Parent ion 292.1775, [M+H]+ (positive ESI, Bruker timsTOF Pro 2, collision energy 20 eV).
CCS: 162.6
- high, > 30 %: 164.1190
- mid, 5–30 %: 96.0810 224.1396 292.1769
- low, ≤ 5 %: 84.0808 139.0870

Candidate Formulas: C11H22FN5O3 (-1.5 ppm), C14H21N5O2 (+2.4 ppm), C12H26N3O3P (-3.3 ppm), C9H21F4N5O (+6.9 ppm); 9 CHNOPSFCl formulas within 10 ppm
Formula: C14H21N5O2
Name: 3-(2-methoxyethyl)-5-({2-[(1H-pyrazol-1-yl)methyl]pyrrolidin-1-yl}methyl)-1,2,4-oxadiazole
Smiles: COCCc1noc(CN2CCCC2Cn2cccn2)n1
